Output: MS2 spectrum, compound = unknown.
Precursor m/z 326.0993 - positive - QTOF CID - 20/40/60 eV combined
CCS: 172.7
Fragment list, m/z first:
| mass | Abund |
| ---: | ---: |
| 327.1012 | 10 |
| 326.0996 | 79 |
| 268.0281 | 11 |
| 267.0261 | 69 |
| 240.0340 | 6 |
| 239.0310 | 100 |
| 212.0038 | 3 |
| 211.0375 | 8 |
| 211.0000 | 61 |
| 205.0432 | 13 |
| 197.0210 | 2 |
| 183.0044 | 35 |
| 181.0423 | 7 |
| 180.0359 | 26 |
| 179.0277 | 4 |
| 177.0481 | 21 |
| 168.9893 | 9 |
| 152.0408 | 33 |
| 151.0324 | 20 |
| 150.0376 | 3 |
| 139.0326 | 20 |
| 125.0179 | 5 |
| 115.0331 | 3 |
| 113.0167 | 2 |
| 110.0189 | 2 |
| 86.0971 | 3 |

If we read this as [M+H]+, the neutral should be 326.0993 - 1.0073 = 325.0920 Da.
65 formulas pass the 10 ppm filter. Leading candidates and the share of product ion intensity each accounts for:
C12H13F2N7S -0.3 ppm, 83%
C14H19N3O2S2 +0.5 ppm, 92%
C13H21ClFNO3S +1.7 ppm, 89%
C12H21FNO4PS +2.2 ppm, 92%
Rather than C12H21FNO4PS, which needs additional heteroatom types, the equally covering C14H19N3O2S2 is selected (+0.5 ppm, RDBE 7).
MS2 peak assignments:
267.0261 C11H11N2O2S2+, loss of C3H9N
239.0310 C10H11N2OS2+, loss of C4H9NO
211.0000 C8H7N2OS2+, loss of C6H13NO
183.0044 C7H7N2S2+, loss of C7H13NO2
152.0408 C7H8N2S+, loss of C7H12NO2S
Substructures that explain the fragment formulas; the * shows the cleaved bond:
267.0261 *C(=O)C(C)SCc1cc(=O)n2c(C)csc2n1
239.0310 *C(C)SCc1cc(=O)n2c(C)csc2n1
211.0000 *SCc1cc(=O)n2c(C)csc2n1
Candidate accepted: Cc1csc2nc(CSC(C)C(=O)NCCC)cc(=O)n12, C14H19N3O2S2.
